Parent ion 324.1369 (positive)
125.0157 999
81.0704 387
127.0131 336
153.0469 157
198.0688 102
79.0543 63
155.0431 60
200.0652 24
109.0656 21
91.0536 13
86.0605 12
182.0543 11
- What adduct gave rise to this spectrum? [M+H]+
- Calc. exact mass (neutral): 323.1288
- Based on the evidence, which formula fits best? C17H22ClNO3
- Precursor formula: C17H23ClNO3+
- Determine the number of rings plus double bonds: 7
- Translate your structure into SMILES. CC(Cc1ccccc1Cl)C(=O)NC1CCC(C(=O)O)CC1
- Instrument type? Bruker timsTOF Pro 2
- CE: 40 eV
- CCS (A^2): 178.1
